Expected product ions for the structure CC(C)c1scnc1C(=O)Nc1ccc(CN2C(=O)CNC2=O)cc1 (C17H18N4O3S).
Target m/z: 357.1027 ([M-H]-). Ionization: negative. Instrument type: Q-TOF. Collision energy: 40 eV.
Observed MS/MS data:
mz, norm. int., label
92.0505, 29, C6H6N-
99.0202, 100, C3H3N2O2-
126.0382, 81, C6H8NS-
150.9979, 4, C6H3N2OS-
164.0173, 14, 
165.0127, 4, 
212.0521, 4, 
230.0568, 29, C11H8N3O3-
230.0677, 5, 
245.0724, 4, 
272.0868, 8, C14H14N3OS-
287.0887, 4, C15H15N2O2S-
Ion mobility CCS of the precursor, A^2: 202.1
